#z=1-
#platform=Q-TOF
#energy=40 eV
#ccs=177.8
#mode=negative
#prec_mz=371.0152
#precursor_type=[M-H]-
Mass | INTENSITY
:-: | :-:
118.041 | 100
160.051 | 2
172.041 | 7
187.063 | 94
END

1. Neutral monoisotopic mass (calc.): 372.0222
2. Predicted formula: C16H13BrN4O2
3. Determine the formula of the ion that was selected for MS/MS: C16H12BrN4O2-
4. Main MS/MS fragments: 187.063 C9H7N4O-, 172.041 C10H6NO2-, 118.041 C6H4N3-
5. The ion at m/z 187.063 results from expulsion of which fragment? C7H5BrO
6. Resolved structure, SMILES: O=C(c1ccc2nc[nH]c2n1)N1CCOc2ccc(Br)cc2C1
